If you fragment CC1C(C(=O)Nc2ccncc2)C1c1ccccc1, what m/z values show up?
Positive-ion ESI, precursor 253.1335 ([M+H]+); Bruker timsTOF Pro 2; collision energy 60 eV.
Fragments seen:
144.0573=29.1,141.0703=8.5,129.0708=3.5,128.0625=5.3,127.0544=2.4,116.0622=35.5,115.0548=100.0,95.0610=78.7,91.0550=47.4,89.0392=3.4,78.0345=13.5
